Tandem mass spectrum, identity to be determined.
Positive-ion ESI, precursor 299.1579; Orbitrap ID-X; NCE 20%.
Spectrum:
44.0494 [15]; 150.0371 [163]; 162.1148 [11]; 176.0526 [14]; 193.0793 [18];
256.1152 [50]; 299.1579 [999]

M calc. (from [M+H]+): 299.1579 - 1.0073 = 298.1506 Da
Candidate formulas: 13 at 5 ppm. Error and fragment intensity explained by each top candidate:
C12H21F3N2O3 +0.7 ppm, 29%
C18H22N2S +0.9 ppm, 100%
C10H18N8O3 +1.5 ppm, 100%
C8H20F2N8S +2.2 ppm, 40%
C15H23FN2OS -3.0 ppm, 81%
C18H22N2S and C10H18N8O3 tie on the fragments. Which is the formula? C18H22N2S (+0.9 ppm, RDBE 9).
Given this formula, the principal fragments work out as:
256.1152 C16H18NS+, loss of C2H5N
150.0371 C8H8NS+, loss of C10H15N
Record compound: Vortioxetine [C18H22N2S] Cc1ccc(Sc2ccccc2N2CCNCC2)c(C)c1
To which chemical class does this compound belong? Piperazines
